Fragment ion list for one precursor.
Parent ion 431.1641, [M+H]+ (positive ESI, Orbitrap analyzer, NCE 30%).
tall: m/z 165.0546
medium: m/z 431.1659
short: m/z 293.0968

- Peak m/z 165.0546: C9H9O3+
- Which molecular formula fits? C22H26N2O5S
- Which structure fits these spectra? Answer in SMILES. O(C)c1cc(OC)ccc1C(=O)N1CCc2cc(S(=O)(=O)NC3CCCC3)ccc21
